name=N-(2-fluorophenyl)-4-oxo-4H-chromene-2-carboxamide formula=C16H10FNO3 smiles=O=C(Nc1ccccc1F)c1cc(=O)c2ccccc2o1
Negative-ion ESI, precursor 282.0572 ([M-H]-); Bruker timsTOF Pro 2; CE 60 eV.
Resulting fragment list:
77.0400(59%) 101.0389(27%) 117.0359(26%) 142.0283(20%) 145.0290(100%) 145.0336(26%)
